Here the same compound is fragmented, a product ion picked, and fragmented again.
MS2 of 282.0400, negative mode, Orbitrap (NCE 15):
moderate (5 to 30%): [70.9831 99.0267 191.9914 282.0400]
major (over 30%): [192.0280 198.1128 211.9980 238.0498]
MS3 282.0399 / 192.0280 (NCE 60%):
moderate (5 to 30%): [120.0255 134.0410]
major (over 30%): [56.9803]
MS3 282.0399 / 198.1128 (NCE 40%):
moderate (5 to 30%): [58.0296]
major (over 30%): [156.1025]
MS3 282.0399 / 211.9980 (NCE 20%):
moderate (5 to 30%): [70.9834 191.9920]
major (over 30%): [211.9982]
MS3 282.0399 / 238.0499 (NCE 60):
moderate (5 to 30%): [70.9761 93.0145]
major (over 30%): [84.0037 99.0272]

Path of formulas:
C13H10F2NO2S-, minus CH7FO2 gives C12H3FNS-
C13H10F2NO2S-, minus CO2 gives C12H10F2NS-
Adduct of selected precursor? [M-H]-
What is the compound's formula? C13H11F2NO2S
Known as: 2-[2-(2,5-difluorophenyl)-1,3-thiazol-4-yl]-2-methylpropanoic acid
Structural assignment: CC(C)(C(=O)O)c1csc(-c2cc(F)ccc2F)n1
